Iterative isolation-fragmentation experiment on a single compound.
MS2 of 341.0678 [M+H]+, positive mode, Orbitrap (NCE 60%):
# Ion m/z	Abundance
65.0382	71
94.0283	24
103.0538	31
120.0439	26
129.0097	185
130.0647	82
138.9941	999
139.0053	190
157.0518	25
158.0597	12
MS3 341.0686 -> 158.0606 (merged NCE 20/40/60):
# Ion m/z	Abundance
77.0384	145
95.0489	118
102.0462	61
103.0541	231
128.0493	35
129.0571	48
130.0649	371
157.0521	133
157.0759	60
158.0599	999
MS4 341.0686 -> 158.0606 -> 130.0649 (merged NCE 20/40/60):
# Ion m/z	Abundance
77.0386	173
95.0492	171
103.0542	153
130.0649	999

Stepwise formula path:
C18H14ClN2O3+ -(C8H6ClNO2)-> C10H8NO+ -(CO)-> C9H8N+
Which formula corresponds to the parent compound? C18H13ClN2O3. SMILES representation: c1ccc(C2CC(c3ccco3)=NN2C(=O)c2cccc(Cl)c2)o1.
